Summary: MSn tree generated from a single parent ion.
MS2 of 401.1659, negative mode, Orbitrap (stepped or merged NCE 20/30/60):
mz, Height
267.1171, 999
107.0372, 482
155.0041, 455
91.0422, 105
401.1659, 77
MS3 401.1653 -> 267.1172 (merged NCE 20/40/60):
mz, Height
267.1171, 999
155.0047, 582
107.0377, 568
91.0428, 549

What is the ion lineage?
C20H25N4O3S- -(C7H6N2O)-> C13H19N2O2S-
Adduct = [M-H]-
Formula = C20H26N4O3S
Smiles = c1(NC(=O)NCc2cccnc2)ccc(S(=O)(=O)N2CC(C)CC(C)C2)cc1
